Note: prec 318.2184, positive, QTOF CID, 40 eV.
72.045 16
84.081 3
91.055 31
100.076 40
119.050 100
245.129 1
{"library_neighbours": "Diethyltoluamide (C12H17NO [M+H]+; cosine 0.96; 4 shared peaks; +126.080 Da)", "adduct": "[M+H]+", "neutral_mass": "317.2103", "candidate_formulas": "C18H27N3O2 (+2.5 ppm), C8H25F2N9O2 (+3.8 ppm), C13H27F4N3O (+6.6 ppm), C11H24FN9O (+7.4 ppm), C15H28F5N (-9.7 ppm); 12 CHNOPSFCl formulas within 10 ppm", "formula": "C18H27N3O2", "smiles": "CCN(CC)C(=O)N1CCC(NC(=O)c2ccccc2C)CC1"}
